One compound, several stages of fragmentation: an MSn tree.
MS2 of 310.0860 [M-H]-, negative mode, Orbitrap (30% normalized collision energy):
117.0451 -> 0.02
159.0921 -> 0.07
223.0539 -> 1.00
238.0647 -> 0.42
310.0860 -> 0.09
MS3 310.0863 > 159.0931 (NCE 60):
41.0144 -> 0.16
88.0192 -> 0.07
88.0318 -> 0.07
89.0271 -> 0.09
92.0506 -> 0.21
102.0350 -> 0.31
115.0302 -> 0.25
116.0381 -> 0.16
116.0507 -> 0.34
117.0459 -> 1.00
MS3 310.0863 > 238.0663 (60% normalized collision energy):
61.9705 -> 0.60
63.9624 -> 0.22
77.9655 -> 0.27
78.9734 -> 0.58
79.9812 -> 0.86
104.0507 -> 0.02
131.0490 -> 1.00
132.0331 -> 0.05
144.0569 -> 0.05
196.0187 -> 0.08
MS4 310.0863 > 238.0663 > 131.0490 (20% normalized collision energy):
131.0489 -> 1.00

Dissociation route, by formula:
C13H16N3O4S- -(C3H5NO4S)-> C10H11N2-
C13H16N3O4S- -(C3H4O2)-> C10H12N3O2S-
Top-ranked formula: C13H17N3O4S
Suggested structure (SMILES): CC(NS(=O)(=O)c1ccc2c(cnn2C(C)C)c1)C(=O)O
